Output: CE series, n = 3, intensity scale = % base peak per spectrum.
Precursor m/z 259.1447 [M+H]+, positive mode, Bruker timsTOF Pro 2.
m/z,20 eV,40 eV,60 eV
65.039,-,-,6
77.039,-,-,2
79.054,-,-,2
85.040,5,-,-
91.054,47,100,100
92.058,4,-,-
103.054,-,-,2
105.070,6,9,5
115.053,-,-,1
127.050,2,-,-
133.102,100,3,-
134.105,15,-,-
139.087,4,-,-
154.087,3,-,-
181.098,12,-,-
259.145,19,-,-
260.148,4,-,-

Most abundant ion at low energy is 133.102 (C10H13+); at high energy it is 91.054 (C7H7+).
1. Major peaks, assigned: 181.098 C9H13N2O2+; 133.102 C10H13+; 91.054 C7H7+
2. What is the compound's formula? C15H18N2O2
3. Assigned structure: CC(C)C(CC(=O)Nc1cnoc1)c1ccccc1
